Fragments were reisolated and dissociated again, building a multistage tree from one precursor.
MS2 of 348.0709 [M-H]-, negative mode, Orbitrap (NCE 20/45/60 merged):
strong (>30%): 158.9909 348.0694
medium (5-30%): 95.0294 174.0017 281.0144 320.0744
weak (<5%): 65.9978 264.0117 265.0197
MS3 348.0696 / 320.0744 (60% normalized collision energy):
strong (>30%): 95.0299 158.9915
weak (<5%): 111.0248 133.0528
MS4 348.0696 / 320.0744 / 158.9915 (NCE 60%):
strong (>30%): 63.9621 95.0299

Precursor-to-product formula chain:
C17H15FNO4S-, minus CO gives C16H15FNO3S-
Predicted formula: C17H16FNO4S
In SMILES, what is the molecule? O=S(=O)(Nc1ccc2c(c1)OC1(CCCC1)O2)c1ccc(F)cc1
